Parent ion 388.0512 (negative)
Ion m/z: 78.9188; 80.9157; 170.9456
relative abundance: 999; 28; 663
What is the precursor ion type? [M+HCOO]-
Candidate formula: C13H18BrN3O3
Assigned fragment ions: 170.9456 C6H4BrO-; 78.9188 Br-
SMILES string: N(C)C(=O)NCC(=O)NCC(C)Oc1ccccc1Br
Molecule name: N-[2-(2-bromophenoxy)propyl]-2-[(methylcarbamoyl)amino]acetamide
Instrument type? Bruker timsTOF Pro 2
Energy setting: 60 eV
CCS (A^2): 182.3
